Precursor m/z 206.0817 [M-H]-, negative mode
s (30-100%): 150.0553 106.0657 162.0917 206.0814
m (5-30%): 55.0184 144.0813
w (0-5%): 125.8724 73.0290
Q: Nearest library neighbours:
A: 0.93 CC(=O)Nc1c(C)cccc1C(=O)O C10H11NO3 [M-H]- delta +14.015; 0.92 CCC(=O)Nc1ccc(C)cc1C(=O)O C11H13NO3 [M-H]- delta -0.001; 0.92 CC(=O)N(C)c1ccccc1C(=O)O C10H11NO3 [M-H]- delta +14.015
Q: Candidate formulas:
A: C9H15F2NS (-1.7 ppm), C5H14N5O2P (+2.2 ppm), C11H13NO3 (-2.7 ppm); 4 CHNOPSFCl formulas within 5 ppm
Q: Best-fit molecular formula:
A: C11H13NO3
Q: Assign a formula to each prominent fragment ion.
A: 162.0917 C10H12NO-, 150.0553 C8H8NO2-, 144.0813 C10H10N-, 106.0657 C7H8N-, 55.0184 C3H3O-
Q: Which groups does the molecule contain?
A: carboxylic acid, amide, benzene ring
Q: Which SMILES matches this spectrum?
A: CCC(=O)Nc1c(C)cccc1C(=O)O
Q: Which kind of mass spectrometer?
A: Orbitrap ID-X
Q: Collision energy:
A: NCE 20%
